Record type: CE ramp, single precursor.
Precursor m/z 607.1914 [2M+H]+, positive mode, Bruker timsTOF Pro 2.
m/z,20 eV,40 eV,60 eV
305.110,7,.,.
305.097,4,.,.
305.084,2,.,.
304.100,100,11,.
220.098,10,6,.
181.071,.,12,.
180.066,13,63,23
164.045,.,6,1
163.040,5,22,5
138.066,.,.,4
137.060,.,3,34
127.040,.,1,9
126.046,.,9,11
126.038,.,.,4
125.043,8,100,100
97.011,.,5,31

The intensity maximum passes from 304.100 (C16H18NO3S+) at low energy to 125.043 (C7H9S+) at high energy.
Question: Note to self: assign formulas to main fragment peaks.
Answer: 304.100 C16H18NO3S+, 220.098 C12H14NO3+, 180.066 C9H10NO3+, 163.040 C9H7O3+, 137.060 C8H9O2+, 125.043 C7H9S+, 97.011 C5H5S+
Question: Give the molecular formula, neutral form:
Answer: C16H17NO3S
Question: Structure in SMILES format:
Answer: CCC(NC(=O)c1ccc2c(c1)OCCO2)c1cccs1
